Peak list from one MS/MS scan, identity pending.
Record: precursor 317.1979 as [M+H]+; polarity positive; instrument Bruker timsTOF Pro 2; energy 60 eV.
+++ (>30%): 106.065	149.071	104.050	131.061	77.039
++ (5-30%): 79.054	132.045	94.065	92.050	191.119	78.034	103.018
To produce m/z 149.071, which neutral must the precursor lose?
C9H16N2O
What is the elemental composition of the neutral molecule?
C17H24N4O2
Index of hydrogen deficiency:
8
Substance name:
3-{[(3-butyl-1,2,4-oxadiazol-5-yl)methyl]amino}-N-(propan-2-yl)benzamide
Structure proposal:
CCCCc1noc(CNc2cccc(C(=O)NC(C)C)c2)n1
